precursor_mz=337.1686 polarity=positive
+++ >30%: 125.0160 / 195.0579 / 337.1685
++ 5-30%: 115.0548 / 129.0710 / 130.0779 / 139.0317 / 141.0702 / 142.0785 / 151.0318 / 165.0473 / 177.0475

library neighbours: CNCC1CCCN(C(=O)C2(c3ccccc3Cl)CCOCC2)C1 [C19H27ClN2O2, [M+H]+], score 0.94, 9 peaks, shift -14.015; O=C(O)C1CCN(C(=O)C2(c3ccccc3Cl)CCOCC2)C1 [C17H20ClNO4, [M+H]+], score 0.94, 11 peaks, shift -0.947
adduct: [M+H]+
formula: C18H25ClN2O2
fragments: 195.0579 C11H12ClO+, 151.0318 C9H8Cl+, 125.0160 C7H6Cl+
diagnostic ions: 125.0160 = chlorobenzyl
groups: amide; secondary amine; benzene ring; piperidine; aryl chloride
smiles: c1(C2(C(=O)N3CCC(NC)CC3)CCOCC2)ccccc1Cl
instrument: Bruker timsTOF Pro 2
collision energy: stepped 20/40/60 eV
ccs: 173.5
